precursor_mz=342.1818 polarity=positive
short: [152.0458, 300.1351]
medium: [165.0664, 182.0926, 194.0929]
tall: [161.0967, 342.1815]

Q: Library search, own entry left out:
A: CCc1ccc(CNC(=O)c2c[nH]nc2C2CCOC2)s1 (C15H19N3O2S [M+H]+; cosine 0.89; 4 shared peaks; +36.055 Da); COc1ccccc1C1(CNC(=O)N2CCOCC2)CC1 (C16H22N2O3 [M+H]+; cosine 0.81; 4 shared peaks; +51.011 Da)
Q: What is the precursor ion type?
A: [M+H]+
Q: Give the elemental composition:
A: C19H23N3O3
Q: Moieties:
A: amide, methoxy, benzene ring, pyrrolidine
Q: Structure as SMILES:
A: C(C)Cn1nc(C(=O)N2CCCC2c2cccc(OC)c2)ccc1=O
Q: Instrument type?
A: Bruker timsTOF Pro 2
Q: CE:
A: 20 eV
Q: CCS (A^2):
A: 180.1
